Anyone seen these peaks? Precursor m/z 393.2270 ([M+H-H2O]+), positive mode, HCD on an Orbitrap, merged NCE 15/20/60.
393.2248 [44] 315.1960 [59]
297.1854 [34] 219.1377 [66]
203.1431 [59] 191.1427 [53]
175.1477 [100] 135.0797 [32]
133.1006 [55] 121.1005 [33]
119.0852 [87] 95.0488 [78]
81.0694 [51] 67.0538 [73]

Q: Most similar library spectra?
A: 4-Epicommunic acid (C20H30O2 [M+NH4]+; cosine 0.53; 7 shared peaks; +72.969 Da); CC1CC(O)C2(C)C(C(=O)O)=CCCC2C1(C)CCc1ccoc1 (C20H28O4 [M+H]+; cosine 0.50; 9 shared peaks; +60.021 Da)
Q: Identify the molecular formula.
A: C22H34O7
Q: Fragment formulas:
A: 315.1960 C20H27O3+, 219.1377 C14H19O2+, 203.1431 C14H19O+, 191.1427 C13H19O+, 133.1006 C10H13+, 119.0852 C9H11+, 95.0488 C6H7O+, 67.0538 C5H7+
Q: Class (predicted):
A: Prenol lipids
Q: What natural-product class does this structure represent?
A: Terpenoids / Diterpenoids / Labdane diterpenoids
Q: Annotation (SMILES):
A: C=CC1(C)CC(=O)C2(O)C(C)(O1)C(O)C(OC(C)=O)C1C(C)(C)CCC(O)C12C
Q: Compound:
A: Isoforskolin
